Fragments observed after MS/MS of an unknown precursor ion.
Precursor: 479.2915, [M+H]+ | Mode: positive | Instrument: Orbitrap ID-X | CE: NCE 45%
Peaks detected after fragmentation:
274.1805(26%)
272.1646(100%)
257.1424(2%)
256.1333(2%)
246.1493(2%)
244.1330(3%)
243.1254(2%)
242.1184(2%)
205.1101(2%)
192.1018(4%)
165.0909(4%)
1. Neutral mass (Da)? 478.2832
2. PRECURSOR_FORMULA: C29H39N2O4+
3. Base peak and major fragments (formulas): 274.1805 C17H24NO2+, 272.1646 C17H22NO2+, 244.1330 C15H18NO2+, 192.1018 C11H14NO2+, 165.0909 C10H13O2+
4. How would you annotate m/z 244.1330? C15H18NO2+
5. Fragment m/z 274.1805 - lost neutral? C12H15NO2
6. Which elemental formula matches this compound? C29H38N2O4
7. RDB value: 12
8. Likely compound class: Emetine alkaloids
9. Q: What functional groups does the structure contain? methoxy, tertiary amine, benzene ring, piperidine
10. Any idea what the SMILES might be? CCC1CN2CCc3cc(OC)c(OC)cc3C2CC1CC1=NCCc2cc(OC)c(OC)cc21
